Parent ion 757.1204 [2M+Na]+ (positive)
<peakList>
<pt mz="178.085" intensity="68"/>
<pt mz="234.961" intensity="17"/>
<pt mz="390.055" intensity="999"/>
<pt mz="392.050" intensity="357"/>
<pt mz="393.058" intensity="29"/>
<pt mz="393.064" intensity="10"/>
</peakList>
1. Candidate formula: C17H18ClNO4S
2. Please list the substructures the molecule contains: carboxylic acid; amide; benzene ring; thiophene; aryl chloride
3. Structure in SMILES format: O=C(O)CCN(C(=O)c1sc2ccccc2c1Cl)C1CCOCC1
4. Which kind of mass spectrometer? Bruker timsTOF Pro 2
5. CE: 20/40/60 eV combined
6. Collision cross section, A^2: 259.2
